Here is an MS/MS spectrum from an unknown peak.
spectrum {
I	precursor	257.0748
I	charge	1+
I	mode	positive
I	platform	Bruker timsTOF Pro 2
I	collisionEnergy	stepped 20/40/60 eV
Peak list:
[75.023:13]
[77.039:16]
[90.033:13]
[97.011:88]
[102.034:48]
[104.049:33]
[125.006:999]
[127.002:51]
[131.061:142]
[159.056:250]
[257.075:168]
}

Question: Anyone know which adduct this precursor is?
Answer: [M+H]+
Question: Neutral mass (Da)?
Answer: 256.0670
Question: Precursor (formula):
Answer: C14H13N2OS+
Question: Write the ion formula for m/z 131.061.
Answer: C8H7N2+
Question: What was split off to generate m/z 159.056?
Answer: C5H6S
Question: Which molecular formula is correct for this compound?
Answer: C14H12N2OS
Question: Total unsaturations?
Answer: 10
Question: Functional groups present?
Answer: amide, nitrile, benzene ring, thiophene
Question: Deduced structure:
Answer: Cc1ccc(C(=O)N(C)c2cccc(C#N)c2)s1
Question: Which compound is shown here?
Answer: N-(3-cyanophenyl)-N,5-dimethylthiophene-2-carboxamide
